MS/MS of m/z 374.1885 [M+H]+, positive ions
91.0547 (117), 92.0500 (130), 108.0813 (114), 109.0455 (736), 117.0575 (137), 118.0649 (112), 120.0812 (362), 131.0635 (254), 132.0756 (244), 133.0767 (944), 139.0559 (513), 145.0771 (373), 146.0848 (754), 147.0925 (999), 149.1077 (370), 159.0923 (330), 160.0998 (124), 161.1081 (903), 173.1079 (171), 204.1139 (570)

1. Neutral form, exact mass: 373.1802
2. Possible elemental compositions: C20H24FN3O3 (+2.8 ppm), C19H32ClNO2S (-8.1 ppm), C12H32ClN7S2 (-9.9 ppm); 69 CHNOPSFCl formulas within 10 ppm
3. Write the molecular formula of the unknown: C20H24FN3O3
4. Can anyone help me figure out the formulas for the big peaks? 160.0998 C10H12N2+, 149.1077 C9H13N2+, 139.0559 C8H8FO+, 120.0812 C8H10N+, 117.0575 C8H7N+, 109.0455 C7H6F+, 92.0500 C6H6N+, 91.0547 C7H7+
5. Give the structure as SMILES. COc1ccc(F)cc1CC(=O)N1CCc2c(ncn2C)C12CCOCC2
6. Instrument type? Bruker timsTOF Pro 2
7. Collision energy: 60 eV
8. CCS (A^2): 186.1
